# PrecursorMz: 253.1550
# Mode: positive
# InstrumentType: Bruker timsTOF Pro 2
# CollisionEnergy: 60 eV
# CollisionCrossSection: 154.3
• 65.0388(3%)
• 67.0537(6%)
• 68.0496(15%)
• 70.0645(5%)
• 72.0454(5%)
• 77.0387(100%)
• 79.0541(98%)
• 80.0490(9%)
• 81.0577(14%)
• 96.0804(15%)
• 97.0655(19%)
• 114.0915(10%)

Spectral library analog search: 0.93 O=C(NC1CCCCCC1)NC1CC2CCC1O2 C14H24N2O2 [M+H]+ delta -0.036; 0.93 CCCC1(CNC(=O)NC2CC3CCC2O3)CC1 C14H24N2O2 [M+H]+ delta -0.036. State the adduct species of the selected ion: [M+H]+. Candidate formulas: C13H20N2O3 (+1.3 ppm), C7H21N6O2P (+5.4 ppm), C12H25ClO3 (-5.9 ppm), C11H17FN6 (-8.5 ppm), C13H20F4 (-9.5 ppm); 10 CHNOPSFCl formulas within 10 ppm. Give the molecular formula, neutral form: C13H20N2O3. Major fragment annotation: 97.0655 C6H9O+; 96.0804 C6H10N+; 79.0541 C6H7+; 77.0387 C6H5+; 68.0496 C4H6N+. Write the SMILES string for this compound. C(=O)(NC1CC2CCC1O2)NC1CC2CCC1O2.
